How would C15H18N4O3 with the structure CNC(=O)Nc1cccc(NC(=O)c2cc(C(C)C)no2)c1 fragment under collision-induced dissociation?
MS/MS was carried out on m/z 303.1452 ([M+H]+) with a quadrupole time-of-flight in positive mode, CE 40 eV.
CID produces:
"mass/charge","Int.","annotation"
"161.0348","43","C8H5N2O2+"
"159.0555","100","C9H7N2O+"
"135.0554","69","C7H7N2O+"
"133.0402","80","C7H5N2O+"
"110.0602","39","C6H8NO+"
"109.0759","96","C6H9N2+"
"92.0495","80","C6H6N+"
"68.0130","85","C3H2NO+"
Collision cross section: 181.0
